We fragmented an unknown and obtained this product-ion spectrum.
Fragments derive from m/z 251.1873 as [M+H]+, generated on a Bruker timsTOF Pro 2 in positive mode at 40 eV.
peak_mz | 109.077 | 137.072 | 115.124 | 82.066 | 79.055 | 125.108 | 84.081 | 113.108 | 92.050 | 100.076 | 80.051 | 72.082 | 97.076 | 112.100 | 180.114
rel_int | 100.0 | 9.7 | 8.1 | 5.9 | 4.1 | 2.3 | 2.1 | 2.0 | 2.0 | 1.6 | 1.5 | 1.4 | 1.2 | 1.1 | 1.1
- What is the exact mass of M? 250.1794
- Which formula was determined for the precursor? C13H23N4O+
- To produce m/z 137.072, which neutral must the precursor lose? C6H14N2
- MolecularFormula: C13H22N4O
- SMILES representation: CCN1CCN(C(=O)Cn2nc(C)cc2C)CC1
- Which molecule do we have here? 2-(3,5-dimethyl-1H-pyrazol-1-yl)-1-(4-ethylpiperazin-1-yl)ethan-1-one
